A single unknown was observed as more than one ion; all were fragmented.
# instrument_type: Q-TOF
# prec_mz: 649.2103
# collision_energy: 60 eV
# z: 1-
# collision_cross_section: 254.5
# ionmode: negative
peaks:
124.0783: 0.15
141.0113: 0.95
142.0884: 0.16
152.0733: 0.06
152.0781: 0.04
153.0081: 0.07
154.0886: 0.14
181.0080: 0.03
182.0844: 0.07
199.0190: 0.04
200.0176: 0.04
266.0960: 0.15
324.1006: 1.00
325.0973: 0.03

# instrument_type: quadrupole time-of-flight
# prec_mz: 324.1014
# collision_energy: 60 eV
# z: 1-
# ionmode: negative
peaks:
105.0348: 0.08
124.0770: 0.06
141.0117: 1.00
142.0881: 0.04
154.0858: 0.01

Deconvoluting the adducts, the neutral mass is 325.1088 from 649.2103 as [2M-H]-; 325.1087 from 324.1014 as [M-H]-.
{"formula": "C16H20ClNO4", "fragments": "from the [M-H]- precursor, 142.0881 C7H12NO2-; 141.0117 C7H6ClO-; 124.0770 C7H10NO-; 105.0348 C7H5O-", "smiles": "C(=O)(COc1ccc(Cl)cc1C)NC1CCC(C(=O)O)CC1"}
